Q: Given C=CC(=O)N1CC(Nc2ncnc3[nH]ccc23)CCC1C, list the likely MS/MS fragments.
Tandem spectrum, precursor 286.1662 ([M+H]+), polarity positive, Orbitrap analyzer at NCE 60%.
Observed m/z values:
strong (>30%): 98.096 [C6H12N+] 159.067 [C8H7N4+]
medium (5-30%): 215.129 [C12H15N4+] 55.018 [C3H3O+] 56.049 [C3H6N+] 81.070 [C6H9+] 152.107 [C9H14NO+] 55.054 [C4H7+] 44.050 [C2H6N+] 135.067 [C6H7N4+]
weak (<5%): 173.082 [C9H9N4+] 79.054 [C6H7+]
